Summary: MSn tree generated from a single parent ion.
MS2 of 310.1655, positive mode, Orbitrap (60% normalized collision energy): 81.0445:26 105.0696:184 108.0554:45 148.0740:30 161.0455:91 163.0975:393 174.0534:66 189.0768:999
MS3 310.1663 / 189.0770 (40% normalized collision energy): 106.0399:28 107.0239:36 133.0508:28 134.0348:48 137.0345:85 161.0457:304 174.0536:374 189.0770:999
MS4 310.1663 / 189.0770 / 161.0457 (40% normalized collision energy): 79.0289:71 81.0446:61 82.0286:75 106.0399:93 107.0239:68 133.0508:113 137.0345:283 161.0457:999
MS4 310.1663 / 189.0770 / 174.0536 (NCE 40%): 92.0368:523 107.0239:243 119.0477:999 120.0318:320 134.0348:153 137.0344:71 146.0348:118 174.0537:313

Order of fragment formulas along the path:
C17H20N5O+, minus C8H11N gives C9H9N4O+, minus C2H4 gives C7H5N4O+
C17H20N5O+, minus C8H11N gives C9H9N4O+, minus CH3 gives C8H6N4O+
ADDUCT	[M+H]+
FORMULA	C17H19N5O
SMILES	c12nc(CC)nn1cccc2NC(=O)NCCc1ccccc1
NAME	3-{2-ETHYL-[1,2,4]TRIAZOLO[1,5-A]PYRIDIN-8-YL}-1-(2-PHENYLETHYL)UREA
